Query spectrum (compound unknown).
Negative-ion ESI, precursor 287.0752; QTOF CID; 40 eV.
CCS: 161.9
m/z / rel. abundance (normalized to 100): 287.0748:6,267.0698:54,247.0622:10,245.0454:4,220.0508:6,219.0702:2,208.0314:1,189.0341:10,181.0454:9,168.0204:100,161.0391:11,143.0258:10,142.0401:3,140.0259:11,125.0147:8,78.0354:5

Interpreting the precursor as [M-H]- gives M = 287.0752 + 1.0073, i.e. 288.0825 Da.
Searched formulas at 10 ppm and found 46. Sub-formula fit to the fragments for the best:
C6H12ClF3N8 -0.3 ppm, 86%
C14H10F2N4O +0.7 ppm, 94%
C12H15F2N2O2P -5.0 ppm, 94%
Equal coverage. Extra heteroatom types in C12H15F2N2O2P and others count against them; C14H10F2N4O stands (+0.7 ppm, RDBE 11).
Main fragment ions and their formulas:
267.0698 C14H8FN4O-, loss of hydrogen fluoride (FH)
247.0622 C14H7N4O-, loss of F2H2
220.0508 C13H6N3O-, loss of CH3F2N
168.0204 C9H2N3O-, loss of C5H7F2N
143.0258 C8H3N2O-, loss of C6H6F2N2
140.0259 C8H2N3-, loss of C6H7F2NO
125.0147 C8HN2-, loss of C6H8F2N2O
78.0354 C5H4N-, loss of C9H5F2N3O
Fragment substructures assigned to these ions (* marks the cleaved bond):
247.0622 *C(*)c1nc2cc(NC(=O)c3cccnc3)ccc2[nH]1
78.0354 *c1cccnc1
Record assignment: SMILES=O=C(Nc1ccc2[nH]c(C(F)F)nc2c1)c1cccnc1; formula=C14H10F2N4O
